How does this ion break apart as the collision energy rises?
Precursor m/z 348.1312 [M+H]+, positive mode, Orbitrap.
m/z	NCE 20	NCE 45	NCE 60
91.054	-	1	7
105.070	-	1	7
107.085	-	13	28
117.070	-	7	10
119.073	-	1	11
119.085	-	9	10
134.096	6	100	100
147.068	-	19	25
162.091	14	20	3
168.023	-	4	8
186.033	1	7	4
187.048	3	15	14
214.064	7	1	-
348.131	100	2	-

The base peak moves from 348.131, C18H17F3N3O+, at the lowest energy to 134.096, C9H12N+, at the highest.
Which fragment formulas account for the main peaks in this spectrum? 187.048 C8H6F3N2+, 162.091 C10H12NO+, 147.068 C9H9NO+, 134.096 C9H12N+, 119.073 C8H9N+, 107.085 C8H11+. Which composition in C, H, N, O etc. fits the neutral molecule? C18H16F3N3O. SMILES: Cc1cc(C)cc(NC(=O)Cn2c(C(F)(F)F)nc3ccccc32)c1. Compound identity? N-(3,5-dimethylphenyl)-2-[2-(trifluoromethyl)-1H-benzimidazol-1-yl]acetamide.
